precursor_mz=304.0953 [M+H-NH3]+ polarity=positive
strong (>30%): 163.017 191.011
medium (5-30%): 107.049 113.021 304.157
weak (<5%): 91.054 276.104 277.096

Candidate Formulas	C14H16F4N2O2 (-0.7 ppm), C16H20ClF3O (-2.8 ppm), C11H17FN4O6 (+4.2 ppm), C14H16N4O5 (+7.8 ppm); 57 CHNOPSFCl formulas within 10 ppm
Formula	C14H16F4N2O2
Precursor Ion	C14H14F4NO2+
Groups	amide, benzene ring, trifluoromethyl, aryl fluoride
Smiles	CC(C)(C)C(NC(=O)c1ccc(F)c(C(F)(F)F)c1)C(N)=O
Name	2-{[4-fluoro-3-(trifluoromethyl)phenyl]formamido}-3,3-dimethylbutanamide
Instrument	Bruker timsTOF Pro 2
Collision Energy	stepped 20/40/60 eV
Ccs	170.2
